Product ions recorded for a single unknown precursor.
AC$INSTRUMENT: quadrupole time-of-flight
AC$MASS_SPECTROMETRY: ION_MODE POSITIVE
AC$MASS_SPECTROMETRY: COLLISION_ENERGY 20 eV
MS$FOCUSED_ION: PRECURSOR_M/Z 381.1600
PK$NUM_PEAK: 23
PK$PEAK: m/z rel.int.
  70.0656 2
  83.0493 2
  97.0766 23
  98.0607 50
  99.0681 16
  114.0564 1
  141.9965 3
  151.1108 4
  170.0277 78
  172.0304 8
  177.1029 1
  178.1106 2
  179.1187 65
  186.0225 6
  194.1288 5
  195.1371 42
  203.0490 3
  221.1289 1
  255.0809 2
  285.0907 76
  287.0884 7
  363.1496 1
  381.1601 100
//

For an [M+H]+ ion, the uncharged species has mass 381.1600 - 1.0073 = 380.1527 Da.
Formula: C17H24N4O4S, +2.4 ppm, RDBE 8 (one of 105 candidates at 10 ppm).
Top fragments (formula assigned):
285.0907 C12H17N2O4S+, loss of C5H8N2
179.1187 C10H15N2O+, loss of C7H10N2O3S
170.0277 C7H8NO2S+, loss of C10H17N3O2
98.0607 C5H8NO+, loss of C12H17N3O3S
97.0766 C5H9N2+, loss of C12H16N2O4S
Compound: CCOc1ccc(S(=O)(=O)NC2CCCOC2c2cnn(CC)c2)cn1; Formula: C17H24N4O4S
